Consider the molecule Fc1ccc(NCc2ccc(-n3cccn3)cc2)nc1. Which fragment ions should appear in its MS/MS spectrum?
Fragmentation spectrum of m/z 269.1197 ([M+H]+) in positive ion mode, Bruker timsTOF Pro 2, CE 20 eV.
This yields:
mz	rel_int [%]	Ion
125.0516	20	C6H6FN2+
145.0768	18	C9H9N2+
157.0766	100	C10H9N2+
269.1198	7	C15H14FN4+
Ion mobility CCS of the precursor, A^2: 162.7
